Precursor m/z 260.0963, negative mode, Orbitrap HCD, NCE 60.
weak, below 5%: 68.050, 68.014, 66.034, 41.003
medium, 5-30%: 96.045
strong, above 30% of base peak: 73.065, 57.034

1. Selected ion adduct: [M-H]-
2. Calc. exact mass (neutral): 261.1035
3. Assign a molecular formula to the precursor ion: C11H18NO4S-
4. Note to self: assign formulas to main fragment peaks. 96.045 C5H6NO-; 73.065 C4H9O-; 57.034 C3H5O-
5. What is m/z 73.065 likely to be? C4H9O-
6. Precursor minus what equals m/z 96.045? C6H12O3S
7. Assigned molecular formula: C11H19NO4S
8. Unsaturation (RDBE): 3
9. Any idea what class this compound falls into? Carboxylic acids and derivatives
10. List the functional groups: carboxylic acid, carbamate, thioether
11. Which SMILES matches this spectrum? CC(C)(C)OC(=O)N1CSC(C)(C)C1C(=O)O
